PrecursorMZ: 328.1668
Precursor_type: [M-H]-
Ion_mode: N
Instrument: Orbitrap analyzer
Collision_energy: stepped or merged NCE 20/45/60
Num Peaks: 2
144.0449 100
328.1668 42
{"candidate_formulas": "C18H23N3O3 (+0.4 ppm), C10H25ClFN7O2 (-0.5 ppm), C13H24ClN7O (+3.0 ppm); 17 CHNOPSFCl formulas within 5 ppm", "formula": "C18H23N3O3", "fragments": "144.0449 C9H6NO-", "smiles": "O=C(NCCCCN1CCOCC1)c1cc(=O)c2ccccc2[nH]1"}
